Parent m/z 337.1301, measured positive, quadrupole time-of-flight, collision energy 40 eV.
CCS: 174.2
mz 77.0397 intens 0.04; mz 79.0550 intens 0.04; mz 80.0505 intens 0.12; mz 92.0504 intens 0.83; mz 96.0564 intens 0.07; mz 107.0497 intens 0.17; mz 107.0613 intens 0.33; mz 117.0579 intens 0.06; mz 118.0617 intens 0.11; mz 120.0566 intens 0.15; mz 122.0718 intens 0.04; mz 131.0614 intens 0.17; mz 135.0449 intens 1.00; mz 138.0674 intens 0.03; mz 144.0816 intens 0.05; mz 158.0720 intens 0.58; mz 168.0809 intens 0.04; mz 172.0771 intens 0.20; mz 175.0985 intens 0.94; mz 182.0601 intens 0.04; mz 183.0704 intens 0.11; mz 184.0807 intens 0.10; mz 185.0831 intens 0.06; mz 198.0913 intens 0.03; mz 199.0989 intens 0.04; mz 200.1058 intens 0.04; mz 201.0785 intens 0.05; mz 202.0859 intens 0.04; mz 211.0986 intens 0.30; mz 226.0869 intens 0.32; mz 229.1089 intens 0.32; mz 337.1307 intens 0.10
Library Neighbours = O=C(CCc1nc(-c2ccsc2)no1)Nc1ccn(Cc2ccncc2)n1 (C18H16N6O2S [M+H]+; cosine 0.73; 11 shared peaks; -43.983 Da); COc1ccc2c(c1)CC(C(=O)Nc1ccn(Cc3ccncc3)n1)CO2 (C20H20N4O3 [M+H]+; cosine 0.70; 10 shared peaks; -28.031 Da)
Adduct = [M+H]+
Formula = C18H16N4O3
Precursor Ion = C18H17N4O3+
Fragments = 175.0985 C9H11N4+; 135.0449 C8H7O2+; 92.0504 C6H6N+
Smiles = c1(Cn2nccc2NC(=O)C2COc3ccccc3O2)ccccn1
